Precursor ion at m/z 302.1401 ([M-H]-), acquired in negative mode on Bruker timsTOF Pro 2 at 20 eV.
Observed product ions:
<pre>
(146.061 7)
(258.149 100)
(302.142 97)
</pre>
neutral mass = 303.1471
precursor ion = C17H20NO4-
fragments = 258.149 C16H20NO2-, 146.061 C9H8NO-
neutral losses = CO2 (carbon dioxide) to 258.149
formula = C17H21NO4
rdbe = 8
groups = carboxylic acid; amide; benzene ring; pyrrolidine
smiles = O=C(O)c1ccc(C(=O)N2CCC(C3CCOCC3)C2)cc1
